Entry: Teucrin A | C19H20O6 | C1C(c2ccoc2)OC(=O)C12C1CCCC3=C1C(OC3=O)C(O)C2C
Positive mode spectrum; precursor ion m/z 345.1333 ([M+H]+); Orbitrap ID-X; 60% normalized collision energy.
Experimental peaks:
• 67.054  26
• 79.054  31
• 81.033  100
• 91.054  29
• 95.049  34
• 105.070  25
• 129.070  28
• 131.085  27
• 143.085  24
• 155.085  44
• 167.085  42
• 169.101  23
• 179.086  28
• 185.096  33
• 192.093  35
• 207.117  28
